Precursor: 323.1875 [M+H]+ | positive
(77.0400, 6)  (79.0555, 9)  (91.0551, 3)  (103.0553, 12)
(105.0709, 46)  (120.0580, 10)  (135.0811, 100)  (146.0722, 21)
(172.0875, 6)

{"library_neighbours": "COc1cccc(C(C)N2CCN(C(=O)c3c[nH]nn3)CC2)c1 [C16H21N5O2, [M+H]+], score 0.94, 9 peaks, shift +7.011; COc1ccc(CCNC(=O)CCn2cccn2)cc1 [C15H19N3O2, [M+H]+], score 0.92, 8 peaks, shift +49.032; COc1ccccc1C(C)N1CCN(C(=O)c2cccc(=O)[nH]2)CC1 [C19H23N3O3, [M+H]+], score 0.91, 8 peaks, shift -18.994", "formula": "C19H22N4O", "fragments": "146.0722 C8H8N3+, 135.0811 C9H11O+, 105.0709 C8H9+", "rdbe": "11", "smiles": "COc1ccc(CCN2CCN(c3cc(C#N)ccn3)CC2)cc1", "instrument": "Bruker timsTOF Pro 2", "collision_energy": "40 eV", "ccs": "184.1"}
